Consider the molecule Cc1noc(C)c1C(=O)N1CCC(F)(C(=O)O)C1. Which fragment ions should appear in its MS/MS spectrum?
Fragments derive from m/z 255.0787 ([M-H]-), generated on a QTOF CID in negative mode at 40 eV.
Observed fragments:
191.0820 46 C10H11N2O2-
154.0666 35
151.0518 83 C7H7N2O2-
146.0591 29
139.0518 448 C6H7N2O2-
124.0276 30 C5H4N2O2-
123.0332 105
97.0406 59 C4H5N2O-
96.0453 999 C5H6NO-
94.0292 69 C5H4NO-
83.0508 35 C5H7O-
83.0144 42 C4H3O2-
82.0299 69 C4H4NO-
78.0356 36 C2H5FNO-
69.0349 66 C4H5O-
65.9972 39
CCS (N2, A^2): 158.2
